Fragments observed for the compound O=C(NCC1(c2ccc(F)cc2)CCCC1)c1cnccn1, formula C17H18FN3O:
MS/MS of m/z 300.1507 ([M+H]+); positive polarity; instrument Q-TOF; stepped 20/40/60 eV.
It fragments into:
79.0296 8 C4H3N2+
81.0703 3 C6H9+
83.0296 7
107.0244 7 C5H3N2O+
109.0455 100 C7H6F+
124.0511 24 C5H6N3O+
135.0614 4 C9H8F+
177.1082 9 C12H14F+
300.1519 11 C17H19FN3O+
